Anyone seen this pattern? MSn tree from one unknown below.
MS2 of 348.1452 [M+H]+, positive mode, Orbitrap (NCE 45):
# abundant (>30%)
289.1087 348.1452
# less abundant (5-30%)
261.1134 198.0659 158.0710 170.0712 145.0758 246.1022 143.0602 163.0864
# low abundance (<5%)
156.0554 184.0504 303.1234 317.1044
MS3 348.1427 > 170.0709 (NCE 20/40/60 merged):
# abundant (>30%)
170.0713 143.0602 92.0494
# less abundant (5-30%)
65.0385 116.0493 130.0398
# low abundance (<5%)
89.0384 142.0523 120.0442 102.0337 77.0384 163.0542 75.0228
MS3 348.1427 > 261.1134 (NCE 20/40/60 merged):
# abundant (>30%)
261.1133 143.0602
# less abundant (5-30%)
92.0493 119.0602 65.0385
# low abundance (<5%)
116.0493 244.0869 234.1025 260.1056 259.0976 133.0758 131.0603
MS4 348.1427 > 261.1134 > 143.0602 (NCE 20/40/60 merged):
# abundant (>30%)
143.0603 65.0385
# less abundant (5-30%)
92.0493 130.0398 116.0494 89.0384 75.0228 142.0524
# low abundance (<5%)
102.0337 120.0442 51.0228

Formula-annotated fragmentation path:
C19H18N5O2+ -(C9H10N2O2)-> C10H8N3+
C19H18N5O2+ -(C3H5NO2)-> C16H13N4+ -(C7H6N2)-> C9H7N2+
{"formula": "C19H17N5O2", "smiles": "c1(C2=C(O)CN(c3cccc(C(=O)NC)c3)C2=N)nc2ccccc2[nH]1"}
